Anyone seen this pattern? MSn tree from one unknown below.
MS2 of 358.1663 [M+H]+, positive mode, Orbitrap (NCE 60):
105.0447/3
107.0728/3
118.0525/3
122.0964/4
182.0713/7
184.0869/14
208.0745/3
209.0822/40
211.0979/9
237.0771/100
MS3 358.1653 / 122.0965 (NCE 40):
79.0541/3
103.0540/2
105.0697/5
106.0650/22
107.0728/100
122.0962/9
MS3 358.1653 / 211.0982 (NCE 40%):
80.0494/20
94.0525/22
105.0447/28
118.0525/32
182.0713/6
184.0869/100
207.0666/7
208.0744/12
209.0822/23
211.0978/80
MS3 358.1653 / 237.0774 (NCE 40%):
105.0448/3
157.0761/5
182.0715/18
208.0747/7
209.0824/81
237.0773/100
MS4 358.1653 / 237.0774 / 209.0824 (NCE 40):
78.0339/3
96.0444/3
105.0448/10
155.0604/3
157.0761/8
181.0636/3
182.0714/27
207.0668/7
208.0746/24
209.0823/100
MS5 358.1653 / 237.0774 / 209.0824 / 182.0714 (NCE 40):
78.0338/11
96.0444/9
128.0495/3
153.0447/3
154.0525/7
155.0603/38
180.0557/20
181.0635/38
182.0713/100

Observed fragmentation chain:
C21H20N5O+, minus C13H8N4O gives C8H12N+
C21H20N5O+, minus C9H9NO gives C12H11N4+
C21H20N5O+, minus C8H11N gives C13H9N4O+, minus CO gives C12H9N4+, minus CHN gives C11H8N3+
{"formula": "C21H19N5O", "name": "1-(3,4-DIMETHYLPHENYL)-3-[2-(PYRIDIN-4-YL)IMIDAZO[1,2-A]PYRIDIN-3-YL]UREA", "smiles": "Cc1ccc(NC(=O)Nc2c(-c3ccncc3)nc3ccccn23)cc1C"}
